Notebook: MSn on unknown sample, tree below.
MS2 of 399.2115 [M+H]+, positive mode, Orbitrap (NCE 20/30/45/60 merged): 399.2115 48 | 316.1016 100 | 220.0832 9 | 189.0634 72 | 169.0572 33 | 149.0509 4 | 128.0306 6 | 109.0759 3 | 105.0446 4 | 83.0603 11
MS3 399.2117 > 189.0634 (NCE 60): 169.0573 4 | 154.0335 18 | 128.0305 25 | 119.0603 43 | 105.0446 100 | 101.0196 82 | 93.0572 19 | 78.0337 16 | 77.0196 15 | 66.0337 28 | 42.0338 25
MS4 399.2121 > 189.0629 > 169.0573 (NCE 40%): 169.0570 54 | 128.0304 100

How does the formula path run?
C18H26F3N6O+ -(C10H18N4O)-> C8H8F3N2+ -(FH)-> C8H7F2N2+
{"formula": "C18H25F3N6O", "smiles": "CCCN(CCC)C(=O)c1cc2n(n1)C(C(F)(F)F)CC(c1cnn(C)c1)N2"}
